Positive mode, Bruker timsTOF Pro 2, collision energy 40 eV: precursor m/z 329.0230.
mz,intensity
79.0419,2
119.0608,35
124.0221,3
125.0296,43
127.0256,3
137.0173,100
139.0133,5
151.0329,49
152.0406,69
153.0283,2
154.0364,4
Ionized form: [M+H]+. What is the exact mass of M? 328.0152. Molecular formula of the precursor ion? C13H11F2N2O2S2+. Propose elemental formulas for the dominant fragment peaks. 152.0406 C7H8N2S+; 151.0329 C7H7N2S+; 137.0173 C6H5N2S+; 125.0296 C6H7NS+; 119.0608 C7H7N2+. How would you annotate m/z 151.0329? C7H7N2S+. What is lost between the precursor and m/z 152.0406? C6H3F2O2S. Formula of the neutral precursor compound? C13H10F2N2O2S2. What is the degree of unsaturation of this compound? 9. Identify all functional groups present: aniline nitrogen; sulfonamide; thioether; benzene ring; pyridine; aryl fluoride. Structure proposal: O=S(=O)(c1cc(F)ccc1F)N1CCSc2ccncc21.
